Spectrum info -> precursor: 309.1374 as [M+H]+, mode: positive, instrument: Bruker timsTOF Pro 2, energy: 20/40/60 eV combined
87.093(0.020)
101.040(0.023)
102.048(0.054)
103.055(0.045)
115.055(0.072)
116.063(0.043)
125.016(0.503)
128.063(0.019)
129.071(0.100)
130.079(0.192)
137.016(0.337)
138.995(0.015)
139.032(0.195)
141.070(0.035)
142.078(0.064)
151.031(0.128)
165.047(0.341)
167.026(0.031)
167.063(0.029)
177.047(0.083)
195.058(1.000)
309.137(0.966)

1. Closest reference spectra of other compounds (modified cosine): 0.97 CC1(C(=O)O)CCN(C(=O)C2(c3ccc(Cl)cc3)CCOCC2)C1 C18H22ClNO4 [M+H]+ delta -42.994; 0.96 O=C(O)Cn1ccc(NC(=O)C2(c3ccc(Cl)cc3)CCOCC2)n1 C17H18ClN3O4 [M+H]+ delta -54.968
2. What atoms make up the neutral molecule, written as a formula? C16H21ClN2O2
3. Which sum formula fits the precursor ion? C16H22ClN2O2+
4. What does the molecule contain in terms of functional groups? amide; primary amine; benzene ring; pyrrolidine; aryl chloride
5. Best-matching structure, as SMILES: C1C(N)CCN1C(=O)C1(c2ccc(Cl)cc2)CCOCC1
6. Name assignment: 1-[4-(4-chlorophenyl)oxane-4-carbonyl]pyrrolidin-3-amine
